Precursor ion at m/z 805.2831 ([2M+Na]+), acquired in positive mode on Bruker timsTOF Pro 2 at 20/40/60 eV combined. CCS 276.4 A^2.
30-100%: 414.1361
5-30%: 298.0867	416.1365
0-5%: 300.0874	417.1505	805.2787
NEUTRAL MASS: 391.1467
FORMULA: C21H21N5OS
FRAGMENTS: 414.1361 C21H21N5NaOS+
